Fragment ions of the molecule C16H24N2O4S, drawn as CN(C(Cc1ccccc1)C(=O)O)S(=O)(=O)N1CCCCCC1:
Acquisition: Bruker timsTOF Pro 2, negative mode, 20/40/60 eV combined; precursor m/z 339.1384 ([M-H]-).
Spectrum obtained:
63.9630 17 O2S-, 64.9708 10 HO2S-, 92.9893 3 CH3NO2S-, 103.0554 5 C8H7-, 147.0452 22 C9H7O2-, 162.0595 100 C6H12NO2S-, 191.0867 30, 339.1394 72 C16H23N2O4S-
